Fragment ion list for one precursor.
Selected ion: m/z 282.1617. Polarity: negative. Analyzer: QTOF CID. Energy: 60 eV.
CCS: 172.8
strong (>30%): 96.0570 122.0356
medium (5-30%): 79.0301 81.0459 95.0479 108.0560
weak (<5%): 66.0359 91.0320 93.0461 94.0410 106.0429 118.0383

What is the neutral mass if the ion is [M-H]-? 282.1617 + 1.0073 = 283.1690 Da.
At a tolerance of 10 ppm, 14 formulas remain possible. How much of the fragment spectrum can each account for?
C17H21N3O +1.8 ppm, 98%
C14H22FN3O2 -2.2 ppm, 100%
C15H26NO2P -4.0 ppm, 98%
C16H26ClNO -4.6 ppm, 96%
Fragment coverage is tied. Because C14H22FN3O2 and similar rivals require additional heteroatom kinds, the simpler C17H21N3O is chosen (+1.8 ppm; RDBE 9).
Fragment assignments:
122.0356 C5H4N3O-, loss of C12H16
118.0383 C6H4N3-, loss of C11H16O
108.0560 C5H6N3-, loss of C12H14O
96.0570 C4H6N3-, loss of C13H14O
94.0410 C4H4N3-, loss of C13H16O
81.0459 C4H5N2-, loss of C13H15NO
79.0301 C4H3N2-, loss of C13H17NO
Pieces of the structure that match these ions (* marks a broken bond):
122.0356 *C(=O)Nc1c(C)cnn1*
108.0560 *Cn1ncc(C)c1N*
96.0570 *Nc1c(C)cnn1*
94.0410 *Nc1c(C)cnn1*
Identified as N-[1-(cyclopropylmethyl)-4-methyl-1H-pyrazol-5-yl]-3-phenylpropanamide (C17H21N3O); SMILES: c1cccc(CCC(=O)Nc2c(C)cnn2CC2CC2)c1
